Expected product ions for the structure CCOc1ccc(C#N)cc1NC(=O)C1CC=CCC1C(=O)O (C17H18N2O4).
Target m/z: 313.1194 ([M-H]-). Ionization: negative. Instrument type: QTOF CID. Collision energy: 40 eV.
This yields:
MZ=107.0499; rel_int=9; assignment=C7H7O-
MZ=132.0329; rel_int=100; assignment=C7H4N2O-
MZ=133.0404; rel_int=72; assignment=C7H5N2O-
MZ=151.0404; rel_int=3; assignment=C8H7O3-
MZ=159.0199; rel_int=4; assignment=C8H3N2O2-
Ion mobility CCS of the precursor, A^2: 173.9
